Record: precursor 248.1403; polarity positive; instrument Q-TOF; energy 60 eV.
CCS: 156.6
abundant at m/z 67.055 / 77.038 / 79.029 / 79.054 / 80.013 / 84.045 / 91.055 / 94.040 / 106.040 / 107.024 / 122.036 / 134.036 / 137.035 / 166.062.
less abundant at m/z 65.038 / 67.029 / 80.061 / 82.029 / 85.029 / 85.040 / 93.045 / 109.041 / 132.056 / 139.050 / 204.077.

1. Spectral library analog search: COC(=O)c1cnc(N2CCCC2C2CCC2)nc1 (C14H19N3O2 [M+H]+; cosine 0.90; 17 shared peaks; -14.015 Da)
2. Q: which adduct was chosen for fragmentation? [M+H]+
3. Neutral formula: C13H17N3O2
4. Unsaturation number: 7
5. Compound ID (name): methyl 2-{5-azaspiro[3.4]octan-5-yl}pyrimidine-5-carboxylate
6. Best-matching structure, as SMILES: COC(=O)c1cnc(N2CCCC23CCC3)nc1
